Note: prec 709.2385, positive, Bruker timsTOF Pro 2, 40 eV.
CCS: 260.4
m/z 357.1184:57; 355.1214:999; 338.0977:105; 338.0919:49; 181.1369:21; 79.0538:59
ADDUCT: [2M+H]+
FORMULA: C17H20ClFN2O3
RDBE: 8
SMILES: NC(=O)C1CCOC1C1CCN(C(=O)c2ccc(F)cc2Cl)CC1
